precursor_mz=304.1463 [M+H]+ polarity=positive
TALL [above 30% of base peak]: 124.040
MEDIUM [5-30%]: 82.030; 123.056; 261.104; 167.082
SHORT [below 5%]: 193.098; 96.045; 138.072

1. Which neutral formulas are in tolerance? C16H18FN3O2 (+2.4 ppm), C15H23ClFNO2 (-3.7 ppm), C10H23ClFN3O4 (+9.6 ppm); 27 CHNOPSFCl formulas within 10 ppm
2. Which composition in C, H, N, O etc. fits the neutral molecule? C16H18FN3O2
3. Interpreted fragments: 261.104 C14H14FN2O2+; 193.098 C10H13N2O2+; 167.082 C8H11N2O2+; 124.040 C6H6NO2+
4. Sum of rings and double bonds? 9
5. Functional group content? amide; aniline nitrogen; benzene ring; piperazine; aryl fluoride
6. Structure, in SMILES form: Cc1nc(C(=O)N2CCN(c3ccc(F)cc3)CC2)c(C)o1
7. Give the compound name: 1-(2,5-dimethyl-1,3-oxazole-4-carbonyl)-4-(4-fluorophenyl)piperazine
8. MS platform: Bruker timsTOF Pro 2
9. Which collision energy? 40 eV
10. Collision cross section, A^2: 174.3
